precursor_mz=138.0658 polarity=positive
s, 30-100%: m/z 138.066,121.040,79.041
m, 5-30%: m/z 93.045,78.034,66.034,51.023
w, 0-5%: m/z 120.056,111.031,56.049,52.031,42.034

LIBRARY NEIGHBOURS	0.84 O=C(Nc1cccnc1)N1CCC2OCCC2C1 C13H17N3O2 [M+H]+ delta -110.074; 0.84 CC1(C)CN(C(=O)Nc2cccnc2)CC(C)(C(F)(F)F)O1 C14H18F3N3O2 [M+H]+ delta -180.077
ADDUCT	[M+H]+
FORMULA	C6H7N3O
CLASS	Organoheterocyclic compounds > Pyridines and derivatives > Pyridinecarboxylic acids and derivatives
GROUPS	amide, pyridine
NAME	isoniazid
SMILES	c1cc(C(=O)NN)ccn1
INSTRUMENT	Orbitrap ID-X
COLLISION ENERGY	merged NCE 20/30/60
